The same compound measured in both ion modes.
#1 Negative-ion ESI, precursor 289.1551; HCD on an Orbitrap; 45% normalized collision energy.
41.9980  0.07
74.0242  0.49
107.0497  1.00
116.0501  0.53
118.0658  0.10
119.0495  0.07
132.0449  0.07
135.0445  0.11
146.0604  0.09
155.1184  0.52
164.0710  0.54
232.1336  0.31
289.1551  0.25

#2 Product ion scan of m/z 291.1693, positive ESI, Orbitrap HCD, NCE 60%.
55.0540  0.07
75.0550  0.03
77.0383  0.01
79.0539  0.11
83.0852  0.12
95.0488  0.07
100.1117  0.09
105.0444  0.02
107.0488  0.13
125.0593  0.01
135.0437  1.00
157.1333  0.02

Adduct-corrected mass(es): 290.1624 from 289.1551 as [M-H]-; 290.1620 from 291.1693 as [M+H]+.
1. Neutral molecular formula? C16H22N2O3
2. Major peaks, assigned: from the [M+H]+ precursor, 135.0437 C8H7O2+, 107.0488 C7H7O+, 100.1117 C6H14N+, 83.0852 C6H11+, 79.0539 C6H7+
3. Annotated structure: Cc1ccc(O)c(C(=O)NCC(=O)NC2CCCCC2)c1
